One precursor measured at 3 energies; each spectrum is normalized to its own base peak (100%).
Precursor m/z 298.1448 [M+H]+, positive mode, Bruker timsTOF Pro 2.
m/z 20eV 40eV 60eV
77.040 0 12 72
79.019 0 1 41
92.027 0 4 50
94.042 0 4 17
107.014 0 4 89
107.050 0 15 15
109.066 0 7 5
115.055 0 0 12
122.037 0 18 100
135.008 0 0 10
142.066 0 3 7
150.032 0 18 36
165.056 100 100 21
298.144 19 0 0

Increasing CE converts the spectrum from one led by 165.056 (C9H9O3+) to one led by 122.037 (C7H6O2+).
- Fragmentation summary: 165.056 C9H9O3+; 122.037 C7H6O2+; 115.055 C9H7+; 107.050 C7H7O+; 94.042 C6H6O+; 92.027 C6H4O+; 77.040 C6H5+
- What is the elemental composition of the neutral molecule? C18H19NO3
- Candidate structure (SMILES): COc1ccc(OC)c(C(=O)N2CCc3ccccc3C2)c1
- Known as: 2-(2,5-dimethoxybenzoyl)-1,2,3,4-tetrahydroisoquinoline
